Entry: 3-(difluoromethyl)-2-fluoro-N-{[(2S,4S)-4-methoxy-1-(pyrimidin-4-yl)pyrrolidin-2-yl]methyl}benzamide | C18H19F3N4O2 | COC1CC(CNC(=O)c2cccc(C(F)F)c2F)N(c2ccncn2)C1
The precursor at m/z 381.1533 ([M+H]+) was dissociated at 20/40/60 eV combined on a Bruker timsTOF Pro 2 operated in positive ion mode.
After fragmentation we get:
108.0567 -- 33, 120.0570 -- 76, 137.0593 -- 42, 145.0270 -- 34, 146.0721 -- 35, 152.0824 -- 55, 160.0879 -- 174, 173.0220 -- 264, 178.0984 -- 36, 192.1144 -- 79, 349.1287 -- 20, 381.1548 -- 999.
